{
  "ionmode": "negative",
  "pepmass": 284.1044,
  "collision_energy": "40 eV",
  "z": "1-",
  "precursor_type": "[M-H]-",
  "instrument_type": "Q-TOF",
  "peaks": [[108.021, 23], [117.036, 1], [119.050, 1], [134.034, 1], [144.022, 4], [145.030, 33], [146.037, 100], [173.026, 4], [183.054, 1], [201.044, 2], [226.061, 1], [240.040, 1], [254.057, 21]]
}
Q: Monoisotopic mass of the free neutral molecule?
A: 285.1113
Q: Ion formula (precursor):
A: C15H14N3O3-
Q: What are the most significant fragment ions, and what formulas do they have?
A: 254.057 C13H8N3O3-, 173.026 C10H5O3-, 146.037 C7H4N3O-, 145.030 C9H5O2-, 144.022 C7H2N3O-, 108.021 C4H2N3O-
Q: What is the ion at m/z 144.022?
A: C7H2N3O-
Q: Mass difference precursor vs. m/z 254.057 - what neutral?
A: C2H6
Q: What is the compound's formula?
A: C15H15N3O3
Q: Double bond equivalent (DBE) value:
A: 10
Q: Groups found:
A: amide; benzene ring; pyrazole
Q: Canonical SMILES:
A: O(CC)c1ccc2c(c1)C=C(C(=O)Nc1cn[nH]c1)CO2
